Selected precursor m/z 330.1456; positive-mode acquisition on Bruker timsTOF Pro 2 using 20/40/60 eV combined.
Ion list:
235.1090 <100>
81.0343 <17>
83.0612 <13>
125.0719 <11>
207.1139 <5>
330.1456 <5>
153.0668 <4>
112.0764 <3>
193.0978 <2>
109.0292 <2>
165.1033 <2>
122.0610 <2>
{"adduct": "[M+H]+", "neutral_mass": "329.1376", "precursor_ion": "C17H20N3O4+", "fragments": "235.1090 C12H15N2O3+, 207.1139 C11H15N2O2+, 125.0719 C6H9N2O+, 83.0612 C4H7N2+, 81.0343 C5H5O+", "formula": "C17H19N3O4", "rdbe": "10", "groups": "amide, pyridine, piperazine, furan", "smiles": "CC(=O)N1CCN(C(=O)c2ccc(Cn3ccccc3=O)o2)CC1"}
